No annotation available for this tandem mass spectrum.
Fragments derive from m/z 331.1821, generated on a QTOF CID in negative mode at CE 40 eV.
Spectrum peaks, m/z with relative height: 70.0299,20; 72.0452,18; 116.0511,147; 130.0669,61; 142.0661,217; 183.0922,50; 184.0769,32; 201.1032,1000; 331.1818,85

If [M-H]- is correct, the neutral compound is 331.1821 + 1.0073 = 332.1894 Da.
Only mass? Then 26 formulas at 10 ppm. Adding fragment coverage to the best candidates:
C22H24N2O +1.5 ppm, 100%
C19H25FN2O2 -1.9 ppm, 100%
C19H28N2OS -8.6 ppm, 100%
Parsimony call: C22H24N2O (+1.5 ppm, RDBE 12) beats C19H25FN2O2, which covers the fragments equally but needs more heteroatom kinds.
Breaking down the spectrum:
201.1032 C12H13N2O-, loss of C10H10
184.0769 C12H10NO-, loss of C10H13N
183.0922 C12H11N2-, loss of C10H12O
142.0661 C10H8N-, loss of C12H15NO
130.0669 C9H8N-, loss of C13H15NO
116.0511 C8H6N-, loss of C14H17NO
Observed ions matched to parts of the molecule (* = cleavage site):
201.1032 *NC(=O)CCCc1c[nH]c2ccccc12
184.0769 *C(=O)CCCc1c[nH]c2ccccc12
142.0661 *CCc1c[nH]c2ccccc12
130.0669 *Cc1c[nH]c2ccccc12
Solution: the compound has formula C22H24N2O and SMILES O=C(CCCc1c[nH]c2ccccc12)NC1CCCc2ccccc21.
